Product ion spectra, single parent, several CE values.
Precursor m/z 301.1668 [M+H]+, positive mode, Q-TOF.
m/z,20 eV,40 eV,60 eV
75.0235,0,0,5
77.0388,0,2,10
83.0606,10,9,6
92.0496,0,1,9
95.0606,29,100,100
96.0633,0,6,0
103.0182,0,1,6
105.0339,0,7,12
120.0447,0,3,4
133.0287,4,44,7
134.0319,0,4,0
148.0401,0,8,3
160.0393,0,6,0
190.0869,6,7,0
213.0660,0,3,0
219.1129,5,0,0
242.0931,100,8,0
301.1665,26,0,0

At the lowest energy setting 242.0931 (C13H12N3O2+) is the base peak; at the highest, 95.0606 (C5H7N2+) is.
fragments: 242.0931 C13H12N3O2+; 133.0287 C8H5O2+; 105.0339 C7H5O+; 95.0606 C5H7N2+; 83.0606 C4H7N2+
formula: C16H20N4O2
smiles: CCCNC(=O)c1cccc(C(=O)NCc2cnn(C)c2)c1
